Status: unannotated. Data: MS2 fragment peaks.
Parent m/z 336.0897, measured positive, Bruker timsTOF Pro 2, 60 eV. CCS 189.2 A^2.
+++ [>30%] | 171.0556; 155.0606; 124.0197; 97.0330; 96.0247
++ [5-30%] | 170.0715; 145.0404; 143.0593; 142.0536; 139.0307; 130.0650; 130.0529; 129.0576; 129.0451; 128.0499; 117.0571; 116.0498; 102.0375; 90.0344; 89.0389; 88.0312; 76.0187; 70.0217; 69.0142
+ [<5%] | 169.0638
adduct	[M+H]+
formula	C17H10FN5O2
smiles	Fc1cnccc1-c1nc(-c2ccc(Oc3ncccn3)cc2)no1
name	2-{4-[5-(3-fluoropyridin-4-yl)-1,2,4-oxadiazol-3-yl]phenoxy}pyrimidine
